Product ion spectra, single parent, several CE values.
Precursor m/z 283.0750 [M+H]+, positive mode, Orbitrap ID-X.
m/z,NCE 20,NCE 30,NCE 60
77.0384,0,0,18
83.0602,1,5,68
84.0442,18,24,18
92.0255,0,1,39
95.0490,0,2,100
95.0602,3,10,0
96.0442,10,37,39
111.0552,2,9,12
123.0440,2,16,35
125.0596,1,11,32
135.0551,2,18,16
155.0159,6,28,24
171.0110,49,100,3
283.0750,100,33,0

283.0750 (C12H15N2O4S+) rules the low-energy spectrum, and 95.0490 (C6H7O+) rules the high-energy one.
FORMULA	C12H14N2O4S
SMILES	COc1ccc(S(=O)(=O)NCc2ocnc2C)cc1
